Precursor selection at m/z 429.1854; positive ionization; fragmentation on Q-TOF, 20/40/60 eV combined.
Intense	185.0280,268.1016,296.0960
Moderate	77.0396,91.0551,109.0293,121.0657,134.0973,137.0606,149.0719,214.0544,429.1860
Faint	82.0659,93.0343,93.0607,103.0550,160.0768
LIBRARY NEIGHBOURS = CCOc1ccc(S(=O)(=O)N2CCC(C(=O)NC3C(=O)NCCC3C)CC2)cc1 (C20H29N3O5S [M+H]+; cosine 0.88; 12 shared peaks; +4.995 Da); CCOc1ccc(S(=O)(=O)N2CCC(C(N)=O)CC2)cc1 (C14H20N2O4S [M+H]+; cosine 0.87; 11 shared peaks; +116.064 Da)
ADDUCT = [M+H]+
CANDIDATE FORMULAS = C20H35ClF2OS2 (-1.1 ppm), C14H29ClN6O7 (-1.2 ppm), C23H28N2O4S (+2.7 ppm), C15H24F4N6O4 (-3.3 ppm), C16H23ClF2N10 (+4.1 ppm); 169 CHNOPSFCl formulas within 10 ppm
FORMULA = C23H28N2O4S
PRECURSOR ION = C23H29N2O4S+
SMILES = C=CCN(C(=O)C1CCN(S(=O)(=O)c2ccc(OCC)cc2)CC1)c1ccccc1
